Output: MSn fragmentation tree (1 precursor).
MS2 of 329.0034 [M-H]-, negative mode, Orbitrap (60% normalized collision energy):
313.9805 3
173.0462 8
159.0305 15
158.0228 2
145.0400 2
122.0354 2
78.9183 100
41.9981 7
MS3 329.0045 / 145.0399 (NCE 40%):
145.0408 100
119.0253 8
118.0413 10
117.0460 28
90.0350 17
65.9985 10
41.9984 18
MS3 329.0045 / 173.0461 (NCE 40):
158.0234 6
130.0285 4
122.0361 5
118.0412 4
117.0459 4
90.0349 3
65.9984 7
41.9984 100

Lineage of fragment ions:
C14H10BrN4O-, minus C6H5Br gives C8H5N4O-
{"formula": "C14H11BrN4O", "smiles": "Cc1cc2ncc(NC(=O)c3cccc(Br)c3)cn2n1"}
